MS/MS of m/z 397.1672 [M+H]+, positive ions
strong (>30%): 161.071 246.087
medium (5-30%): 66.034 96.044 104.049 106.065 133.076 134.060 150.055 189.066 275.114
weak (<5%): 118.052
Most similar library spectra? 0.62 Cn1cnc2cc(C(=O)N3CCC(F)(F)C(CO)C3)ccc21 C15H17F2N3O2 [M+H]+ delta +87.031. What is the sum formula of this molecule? C21H21FN4O3. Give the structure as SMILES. CCc1c(C(=O)N2CCC2c2cccc(F)c2)cnc2c1c(=O)n(C)c(=O)n2C. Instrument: Orbitrap ID-X, MSn scans merged into one pseudo-MS2. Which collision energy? merged NCE 20/30/40/60.
